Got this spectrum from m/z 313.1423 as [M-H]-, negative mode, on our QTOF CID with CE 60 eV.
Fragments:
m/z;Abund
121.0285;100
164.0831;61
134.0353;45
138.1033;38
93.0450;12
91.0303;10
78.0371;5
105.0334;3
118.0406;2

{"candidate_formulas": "C15H18N6O2 (+1.4 ppm), C15H26N2OS2 (+2.9 ppm), C12H24F2N2O3S (+6.4 ppm), C23H19F (+8.0 ppm), C12H22N6O2S (-9.3 ppm); 37 CHNOPSFCl formulas within 10 ppm", "formula": "C15H18N6O2", "smiles": "CCCCc1cc(NC(=O)Cn2nc3ccccn3c2=O)[nH]n1", "name": "N-(3-butyl-1H-pyrazol-5-yl)-2-{3-oxo-2H,3H-[1,2,4]triazolo[4,3-a]pyridin-2-yl}acetamide"}
